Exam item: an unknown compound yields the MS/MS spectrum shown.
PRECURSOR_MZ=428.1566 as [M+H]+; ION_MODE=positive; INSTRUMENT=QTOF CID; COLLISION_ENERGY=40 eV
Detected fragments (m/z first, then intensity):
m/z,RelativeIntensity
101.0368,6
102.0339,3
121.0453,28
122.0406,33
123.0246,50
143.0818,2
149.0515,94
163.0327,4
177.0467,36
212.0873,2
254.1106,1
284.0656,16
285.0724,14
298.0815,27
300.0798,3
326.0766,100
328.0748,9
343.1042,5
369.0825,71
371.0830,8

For [M+H]+ the neutral molecule weighs 428.1566 - 1.0073 = 427.1493.
Only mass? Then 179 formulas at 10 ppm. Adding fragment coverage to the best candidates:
C18H23F2N5O3S +0.8 ppm, 91%
C16H25F3N3O5P +2.2 ppm, 94%
C28H23ClFN -2.3 ppm, 94%
C22H26N3O2PS +2.3 ppm, 91%
C21H22FN5O2S +3.5 ppm, 97%
Checked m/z 343.1042 again - fits C17H16FN4OS+ under C21H22FN5O2S, nothing fits under C28H23ClFN.
Preferred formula C21H22FN5O2S -- +3.5 ppm, RDBE 13, strongest fragment support.
Fragment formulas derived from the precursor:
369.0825 C18H14FN4O2S+, loss of C3H9N
343.1042 C17H16FN4OS+, loss of C4H7NO
326.0766 C17H13FN3OS+, loss of C4H10N2O
298.0815 C16H13FN3S+, loss of C5H10N2O2
284.0656 C15H11FN3S+, loss of C6H12N2O2
Suggested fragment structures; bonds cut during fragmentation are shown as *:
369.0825 *C(=O)NC(=O)CSc1nnc(-c2ccccc2F)n1-c1ccc(C)cc1
343.1042 *NC(=O)CSc1nnc(-c2ccccc2F)n1-c1ccc(C)cc1
326.0766 *C(=O)CSc1nnc(-c2ccccc2F)n1-c1ccc(C)cc1
298.0815 *CSc1nnc(-c2ccccc2F)n1-c1ccc(C)cc1
The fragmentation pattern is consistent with Cc1ccc(-n2c(SCC(=O)NC(=O)NC(C)C)nnc2-c2ccccc2F)cc1, formula C21H22FN5O2S.
